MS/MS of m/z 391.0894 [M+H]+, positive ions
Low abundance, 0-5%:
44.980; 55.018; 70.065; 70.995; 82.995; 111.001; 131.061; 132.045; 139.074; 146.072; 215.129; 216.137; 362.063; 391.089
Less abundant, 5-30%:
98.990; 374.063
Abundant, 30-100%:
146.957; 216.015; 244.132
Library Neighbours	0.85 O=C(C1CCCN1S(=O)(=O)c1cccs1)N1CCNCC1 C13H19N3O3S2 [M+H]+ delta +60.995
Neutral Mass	390.0820
Candidate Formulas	C16H26Cl2F2S2 (0.0 ppm), C17H18N4O3S2 (+0.2 ppm), C15H19ClN2O8 (-2.2 ppm), C12H19ClN8OS2 (+2.4 ppm), C18H19N2O4PS (+4.6 ppm); 95 CHNOPSFCl formulas within 5 ppm
Formula	C17H18N4O3S2
Fragments	374.063 C17H16N3O3S2+, 216.015 C8H10NO2S2+, 146.957 C4H3O2S2+
Neutral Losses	H3N (ammonia) to 374.063
Diagnostic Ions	70.065 = pyrrolinium (proline/pyrrolidine immonium)
Smiles	c1(C2CCCN2S(=O)(=O)c2cccs2)nc(-c2ccc(CN)cc2)no1
Instrument	Orbitrap ID-X
Collision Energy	stepped or merged NCE 15/20/60
